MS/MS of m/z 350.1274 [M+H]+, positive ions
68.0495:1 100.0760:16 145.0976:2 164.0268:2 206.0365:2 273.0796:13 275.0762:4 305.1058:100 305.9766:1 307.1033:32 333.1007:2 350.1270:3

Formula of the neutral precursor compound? C17H20ClN3O3. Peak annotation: 305.1058 C16H18ClN2O2+; 273.0796 C15H14ClN2O+; 100.0760 C5H10NO+. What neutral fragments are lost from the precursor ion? CH3NO (formamide (or NH3 + CO)) to 305.1058. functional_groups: amide; methoxy; benzene ring; indole; pyrrolidine; aryl chloride. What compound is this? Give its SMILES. C1(C(N)=O)CC(OC)CN1C(=O)CCn1ccc2cc(Cl)ccc21. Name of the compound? (2S,4S)-1-[3-(5-chloro-1H-indol-1-yl)propanoyl]-4-methoxypyrrolidine-2-carboxamide. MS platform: Bruker timsTOF Pro 2. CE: 20 eV. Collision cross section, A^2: 171.5.
